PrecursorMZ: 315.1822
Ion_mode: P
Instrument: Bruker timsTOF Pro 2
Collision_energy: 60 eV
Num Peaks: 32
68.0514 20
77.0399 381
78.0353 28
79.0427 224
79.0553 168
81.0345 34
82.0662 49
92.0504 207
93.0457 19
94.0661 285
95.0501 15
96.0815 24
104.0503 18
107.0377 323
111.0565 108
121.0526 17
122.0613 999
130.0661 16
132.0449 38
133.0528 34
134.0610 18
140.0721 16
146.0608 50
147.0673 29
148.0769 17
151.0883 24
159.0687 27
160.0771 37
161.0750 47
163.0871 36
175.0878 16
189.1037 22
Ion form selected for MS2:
[M+H]+
Exact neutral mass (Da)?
314.1743
State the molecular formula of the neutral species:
C17H22N4O2
Formula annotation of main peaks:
122.0613 C7H8NO+, 94.0661 C6H8N+, 77.0399 C6H5+
Annotated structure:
n1c(CN2CCC(Oc3ncc(C)cn3)CC2)cccc1OC
Any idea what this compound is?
2-({1-[(6-methoxypyridin-2-yl)methyl]piperidin-4-yl}oxy)-5-methylpyrimidine
